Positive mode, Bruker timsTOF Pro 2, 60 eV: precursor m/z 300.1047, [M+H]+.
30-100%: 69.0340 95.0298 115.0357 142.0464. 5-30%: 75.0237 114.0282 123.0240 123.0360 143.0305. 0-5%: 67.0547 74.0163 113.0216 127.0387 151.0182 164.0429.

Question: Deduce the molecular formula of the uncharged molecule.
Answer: C14H15F2NO4
Question: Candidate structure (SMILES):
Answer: O=C(CC1CCOC1)NC(C(=O)O)c1cc(F)ccc1F
Question: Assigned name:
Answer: 2-(2,5-difluorophenyl)-2-[2-(oxolan-3-yl)acetamido]acetic acid
